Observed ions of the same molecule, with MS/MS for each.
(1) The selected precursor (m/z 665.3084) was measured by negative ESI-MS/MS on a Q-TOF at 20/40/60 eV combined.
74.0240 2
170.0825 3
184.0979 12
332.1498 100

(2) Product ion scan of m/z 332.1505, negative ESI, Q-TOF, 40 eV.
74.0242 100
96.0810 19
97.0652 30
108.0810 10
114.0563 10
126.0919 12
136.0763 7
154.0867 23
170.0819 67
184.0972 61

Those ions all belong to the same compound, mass 333.1578 from 665.3084 as [2M-H]-, 333.1578 from 332.1505 as [M-H]-.
{"formula": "C18H23NO5", "fragments": "from the [M-H]- precursor, 184.0972 C9H14NO3-; 170.0819 C8H12NO3-; 154.0867 C8H12NO2-; 97.0652 C6H9O-; 74.0242 C2H4NO2-", "smiles": "OC(=O)C12CCOCC1CN(C(=O)COCCc1ccccc1)C2"}
